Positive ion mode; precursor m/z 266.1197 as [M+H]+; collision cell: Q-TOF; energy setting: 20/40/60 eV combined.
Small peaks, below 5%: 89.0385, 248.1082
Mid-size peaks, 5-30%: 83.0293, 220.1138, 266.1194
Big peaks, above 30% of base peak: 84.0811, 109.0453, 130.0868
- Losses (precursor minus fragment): CH2O2 (formic acid (or H2O + CO)) to 220.1138
- Proposed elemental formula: C14H16FNO3
- Functional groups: carboxylic acid; amide; benzene ring; piperidine; aryl fluoride
- Annotation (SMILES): O=C(O)C1CCCCN1C(=O)Cc1ccc(F)cc1
- Known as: 1-[2-(4-fluorophenyl)acetyl]piperidine-2-carboxylic acid
